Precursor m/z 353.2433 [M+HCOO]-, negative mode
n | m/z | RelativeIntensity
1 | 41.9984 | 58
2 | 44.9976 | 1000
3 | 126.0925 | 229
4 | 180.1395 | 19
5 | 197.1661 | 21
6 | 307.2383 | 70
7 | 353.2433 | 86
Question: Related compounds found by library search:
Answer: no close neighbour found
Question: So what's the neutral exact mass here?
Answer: 308.2464
Question: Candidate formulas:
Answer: C11H29FN8O (+0.8 ppm), C13H33ClN6 (-1.4 ppm), C16H31F3N2 (+3.8 ppm), C18H32N2O2 (-4.2 ppm), C14H28N8 (+4.6 ppm)
Question: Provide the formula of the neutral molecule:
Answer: C18H32N2O2
Question: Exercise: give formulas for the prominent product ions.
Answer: 307.2383 C18H31N2O2-; 126.0925 C7H12NO-; 41.9984 CNO-
Question: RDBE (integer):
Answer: 4
Question: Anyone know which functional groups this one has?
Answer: amide
Question: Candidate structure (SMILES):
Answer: O=C(NCCCCNC(=O)C1CCCCC1)C1CCCCC1
Question: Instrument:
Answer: Orbitrap ID-X, MSn scans merged into one pseudo-MS2
Question: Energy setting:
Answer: stepped or merged NCE 15/20/40/60
